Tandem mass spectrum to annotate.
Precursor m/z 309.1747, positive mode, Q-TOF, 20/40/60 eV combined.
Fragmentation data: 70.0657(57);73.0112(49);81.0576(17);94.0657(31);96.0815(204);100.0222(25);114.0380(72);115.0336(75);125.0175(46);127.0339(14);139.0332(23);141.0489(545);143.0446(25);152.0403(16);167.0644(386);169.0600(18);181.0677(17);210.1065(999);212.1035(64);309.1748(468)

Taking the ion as [M+H]+, the neutral mass is 309.1747 - 1.0073 = 308.1674 Da.
22 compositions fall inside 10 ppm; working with C15H24N4OS (+1.1 ppm; RDBE 6).
Major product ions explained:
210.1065 C10H16N3S+, loss of C5H9NO
167.0644 C8H11N2S+, loss of C7H14N2O
141.0489 C6H9N2S+, loss of C9H16N2O
115.0336 C4H7N2S+, loss of C11H18N2O
96.0815 C6H10N+, loss of C9H15N3OS
Cleaved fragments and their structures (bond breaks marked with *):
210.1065 *C(C)N1CCN(c2nc(C)cs2)CC1
167.0644 *CCN(CC*)c1nc(C)cs1
115.0336 *N(*)c1nc(C)cs1
Identified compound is 2-[4-(4-methyl-1,3-thiazol-2-yl)piperazin-1-yl]-1-(pyrrolidin-1-yl)propan-1-one; C15H24N4OS; n1c(C)csc1N1CCN(C(C)C(=O)N2CCCC2)CC1
